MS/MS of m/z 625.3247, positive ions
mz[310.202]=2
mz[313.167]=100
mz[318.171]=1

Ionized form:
[2M+H]+
Proposed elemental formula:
C17H20N4O2
MS2 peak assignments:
313.167 C17H21N4O2+
Which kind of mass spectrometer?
Bruker timsTOF Pro 2
Which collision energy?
20 eV
CCS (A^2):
240.0
